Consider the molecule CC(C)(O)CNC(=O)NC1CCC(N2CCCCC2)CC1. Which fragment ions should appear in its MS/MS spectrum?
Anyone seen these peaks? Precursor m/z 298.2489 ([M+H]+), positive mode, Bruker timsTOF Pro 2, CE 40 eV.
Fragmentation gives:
# INTERMEDIATE
81.070,98.097,166.160,183.186
# DOMINANT
72.081,86.097,209.166
CCS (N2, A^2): 174.4
